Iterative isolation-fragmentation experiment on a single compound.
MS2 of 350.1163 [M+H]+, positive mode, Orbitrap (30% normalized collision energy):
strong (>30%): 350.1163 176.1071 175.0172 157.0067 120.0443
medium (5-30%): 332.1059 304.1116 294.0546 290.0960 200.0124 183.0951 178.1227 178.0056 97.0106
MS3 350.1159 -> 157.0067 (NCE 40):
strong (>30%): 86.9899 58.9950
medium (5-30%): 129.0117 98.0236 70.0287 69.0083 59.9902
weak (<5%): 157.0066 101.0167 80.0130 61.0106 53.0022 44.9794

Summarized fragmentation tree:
C16H20N3O4S+ -(C11H15NO2)-> C5H5N2O2S+
- What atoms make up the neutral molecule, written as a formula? C16H19N3O4S
- SMILES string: CCCCOc1ccc(C=NNC2=NC(=O)C(CC(=O)O)S2)cc1
